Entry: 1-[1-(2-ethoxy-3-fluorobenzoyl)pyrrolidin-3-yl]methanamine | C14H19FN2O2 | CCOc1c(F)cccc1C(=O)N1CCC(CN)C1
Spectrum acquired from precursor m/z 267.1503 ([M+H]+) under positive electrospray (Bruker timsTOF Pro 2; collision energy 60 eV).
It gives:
strong (>30%): 139.022 111.025 83.030
medium (5-30%): 149.041 109.045 91.055
weak (<5%): 101.039 95.030
